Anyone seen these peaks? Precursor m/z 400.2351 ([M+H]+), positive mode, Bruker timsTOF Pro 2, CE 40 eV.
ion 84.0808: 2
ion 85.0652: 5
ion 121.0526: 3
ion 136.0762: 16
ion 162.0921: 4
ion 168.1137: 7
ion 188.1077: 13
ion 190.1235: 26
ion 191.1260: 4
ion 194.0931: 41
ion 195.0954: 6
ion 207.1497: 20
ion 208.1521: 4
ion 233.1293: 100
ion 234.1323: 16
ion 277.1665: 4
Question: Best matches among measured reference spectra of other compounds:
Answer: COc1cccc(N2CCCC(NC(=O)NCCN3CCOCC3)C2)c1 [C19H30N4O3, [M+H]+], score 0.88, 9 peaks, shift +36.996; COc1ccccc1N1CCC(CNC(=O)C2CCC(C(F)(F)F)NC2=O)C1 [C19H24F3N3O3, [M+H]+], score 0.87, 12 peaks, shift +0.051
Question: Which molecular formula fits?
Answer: C21H29N5O3
Question: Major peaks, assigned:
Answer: 233.1293 C13H17N2O2+; 194.0931 C9H12N3O2+; 190.1235 C12H16NO+
Question: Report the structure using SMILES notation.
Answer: COc1ccccc1N1CCC(CNC(=O)Nc2cnn(CC3CCCO3)c2)C1
